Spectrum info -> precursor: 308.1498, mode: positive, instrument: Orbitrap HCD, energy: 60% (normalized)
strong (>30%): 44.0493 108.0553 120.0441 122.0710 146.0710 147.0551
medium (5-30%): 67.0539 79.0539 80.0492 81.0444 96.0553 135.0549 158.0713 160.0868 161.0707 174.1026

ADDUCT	[M+H]+
FORMULA	C17H17N5O
SMILES	c1cnc(N2CC3CN(c4nc5ccccc5o4)CC3C2)nc1
NAME	2-[5-(pyrimidin-2-yl)-octahydropyrrolo[3,4-c]pyrrol-2-yl]-1,3-benzoxazole
